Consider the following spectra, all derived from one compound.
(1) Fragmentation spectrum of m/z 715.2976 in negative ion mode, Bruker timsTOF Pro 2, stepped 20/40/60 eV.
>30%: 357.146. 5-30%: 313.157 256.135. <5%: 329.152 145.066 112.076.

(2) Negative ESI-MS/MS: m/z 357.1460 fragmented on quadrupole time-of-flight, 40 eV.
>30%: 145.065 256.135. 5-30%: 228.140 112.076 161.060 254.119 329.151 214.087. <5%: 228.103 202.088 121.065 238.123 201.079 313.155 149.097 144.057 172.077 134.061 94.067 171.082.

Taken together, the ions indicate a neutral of 358.1524 from 715.2976 as [2M-H]-, 358.1533 from 357.1460 as [M-H]-.
FORMULA: C19H22N2O5
FRAGMENTS: from the [M-H]- precursor, 256.135 C16H18NO2-; 228.140 C15H18NO-; 161.060 C10H9O2-; 145.065 C10H9O-; 112.076 C6H10NO-
SMILES: CNC(=O)C1CCC(C(=O)O)N(C(=O)c2coc3cc(C)c(C)cc23)C1
NAME: (2S,5S)-1-(5,6-dimethyl-1-benzofuran-3-carbonyl)-5-(methylcarbamoyl)piperidine-2-carboxylic acid
